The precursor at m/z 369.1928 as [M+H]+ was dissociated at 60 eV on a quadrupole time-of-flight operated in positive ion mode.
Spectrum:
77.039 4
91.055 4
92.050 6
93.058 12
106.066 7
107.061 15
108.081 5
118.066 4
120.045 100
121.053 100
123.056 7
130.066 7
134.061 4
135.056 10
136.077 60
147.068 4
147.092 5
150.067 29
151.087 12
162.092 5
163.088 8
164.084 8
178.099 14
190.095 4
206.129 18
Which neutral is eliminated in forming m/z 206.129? C9H9NO2
From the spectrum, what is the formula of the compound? C20H24N4O3
Rings/DBs: 11
In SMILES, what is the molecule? CCn1cnc2c(c1=O)CCN(C1CCN(c3ccccc3OC)C1=O)C2
